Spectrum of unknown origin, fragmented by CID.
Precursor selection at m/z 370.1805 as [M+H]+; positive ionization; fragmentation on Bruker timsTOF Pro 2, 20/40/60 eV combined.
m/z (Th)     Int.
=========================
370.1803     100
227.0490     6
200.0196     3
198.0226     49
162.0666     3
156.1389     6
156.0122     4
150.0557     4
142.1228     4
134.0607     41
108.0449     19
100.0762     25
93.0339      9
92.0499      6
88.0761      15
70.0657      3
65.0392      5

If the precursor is [M+H]+, then M = 370.1805 - 1.0073 = 369.1732 Da.
Candidate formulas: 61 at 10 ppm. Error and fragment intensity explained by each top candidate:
C17H25ClFN5O +0.2 ppm, 69%
C15H21F2N7O2 +2.0 ppm, 95%
C17H27N3O4S +2.7 ppm, 98%
C20H23F4NO +4.5 ppm, 69%
C18H20FN7O +5.1 ppm, 97%
Fragment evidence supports C17H27N3O4S and C18H20FN7O equally; accepted formula C17H27N3O4S at +2.7 ppm with RDBE 6.
Annotated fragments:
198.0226 C8H8NO3S+, loss of C9H20N2O
156.1389 C9H18NO+, loss of C8H10N2O3S
134.0607 C8H8NO+, loss of C9H20N2O3S
108.0449 C6H6NO+, loss of C11H22N2O3S
100.0762 C5H10NO+, loss of C12H18N2O3S; methylene-morpholinium
93.0339 C6H5O+, loss of C11H23N3O3S
92.0499 C6H6N+, loss of C11H22N2O4S
88.0761 C4H10NO+, loss of C13H18N2O3S
65.0392 C5H5+, loss of C12H23N3O4S
The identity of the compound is C1CN(C(CNS(=O)(=O)c2ccc(NC(C)=O)cc2)C(C)C)CCO1, formula C17H27N3O4S.
